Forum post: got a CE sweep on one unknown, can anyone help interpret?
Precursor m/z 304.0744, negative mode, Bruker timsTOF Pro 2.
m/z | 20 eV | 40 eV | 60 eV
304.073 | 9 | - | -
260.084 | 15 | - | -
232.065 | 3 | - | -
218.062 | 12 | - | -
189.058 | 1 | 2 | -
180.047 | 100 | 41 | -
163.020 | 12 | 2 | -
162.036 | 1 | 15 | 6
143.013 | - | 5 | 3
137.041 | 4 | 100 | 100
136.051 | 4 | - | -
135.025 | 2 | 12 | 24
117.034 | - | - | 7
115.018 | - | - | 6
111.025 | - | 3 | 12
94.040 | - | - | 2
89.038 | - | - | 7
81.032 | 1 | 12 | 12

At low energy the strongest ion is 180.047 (C9H7FNO2-), but at high energy 137.041 (C8H6FO-) outgrows it.
1. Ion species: [M-H]-
2. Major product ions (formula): 260.084 C13H11FN3O2-, 180.047 C9H7FNO2-, 163.020 C9H4FO2-, 162.036 C9H5FNO-, 137.041 C8H6FO-, 135.025 C8H4FO-, 111.025 C6H4FO-
3. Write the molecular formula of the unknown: C14H12FN3O4
4. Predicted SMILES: O=C(O)Cn1ccc(NC(=O)C2Cc3cc(F)ccc3O2)n1
